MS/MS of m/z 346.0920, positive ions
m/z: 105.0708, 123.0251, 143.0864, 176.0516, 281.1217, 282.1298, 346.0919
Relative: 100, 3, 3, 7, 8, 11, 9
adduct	[M+H]+
candidate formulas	C8H17F2N7O2S2 (-1.7 ppm), C18H16FNO3S (+3.6 ppm), C10H12FN7O6 (+4.1 ppm), C13H20ClF3NO2P (-7.3 ppm); 84 CHNOPSFCl formulas within 10 ppm
formula	C18H16FNO3S
smiles	Cc1ccc(CS(=O)(=O)Cc2coc(-c3ccc(F)cc3)n2)cc1
instrument	Bruker timsTOF Pro 2
collision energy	20 eV
ccs	174.6
